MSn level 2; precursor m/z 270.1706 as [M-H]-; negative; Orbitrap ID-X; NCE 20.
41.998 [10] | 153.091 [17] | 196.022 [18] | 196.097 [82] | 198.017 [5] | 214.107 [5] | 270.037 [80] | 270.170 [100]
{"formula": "C14H25NO4", "fragments": "214.107 C10H16NO4-; 196.097 C10H14NO3-; 153.091 C9H13O2-; 41.998 CNO-", "diagnostic_ions": "41.998 = cyanate", "smiles": "CC(NC(=O)OC(C)(C)C)C1CCC(C(=O)O)CC1"}
